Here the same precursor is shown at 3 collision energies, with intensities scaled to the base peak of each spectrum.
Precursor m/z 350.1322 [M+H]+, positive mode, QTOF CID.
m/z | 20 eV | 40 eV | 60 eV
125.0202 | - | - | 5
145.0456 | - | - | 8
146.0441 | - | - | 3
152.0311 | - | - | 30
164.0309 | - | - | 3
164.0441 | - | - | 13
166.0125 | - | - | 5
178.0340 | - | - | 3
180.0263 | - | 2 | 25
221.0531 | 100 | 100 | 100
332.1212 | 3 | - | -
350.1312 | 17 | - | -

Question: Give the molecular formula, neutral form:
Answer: C17H17F2N3O3
Question: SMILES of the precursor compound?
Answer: Cn1cc(C(=O)N2CCCC(C(=O)O)C2)c(-c2ccc(F)cc2F)n1
